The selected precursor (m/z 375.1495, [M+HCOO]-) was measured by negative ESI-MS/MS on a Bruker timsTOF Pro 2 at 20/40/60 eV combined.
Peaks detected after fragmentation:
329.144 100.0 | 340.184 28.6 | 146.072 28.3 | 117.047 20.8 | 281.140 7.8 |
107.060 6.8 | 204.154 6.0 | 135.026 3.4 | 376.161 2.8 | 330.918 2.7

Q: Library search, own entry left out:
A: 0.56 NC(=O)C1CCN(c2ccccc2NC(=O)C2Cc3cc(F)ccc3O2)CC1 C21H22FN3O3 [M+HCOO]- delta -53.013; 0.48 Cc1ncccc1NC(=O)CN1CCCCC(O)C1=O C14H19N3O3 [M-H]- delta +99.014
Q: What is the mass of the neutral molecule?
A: 330.1514
Q: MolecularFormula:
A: C17H22N4OS
Q: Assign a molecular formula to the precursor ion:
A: C18H23N4O3S-
Q: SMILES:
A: C(=O)(NCc1nc2ccccc2n1C1CC1)NCC1(SC)CC1
Q: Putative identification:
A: 1-[(1-cyclopropyl-1H-1,3-benzodiazol-2-yl)methyl]-3-{[1-(methylsulfanyl)cyclopropyl]methyl}urea
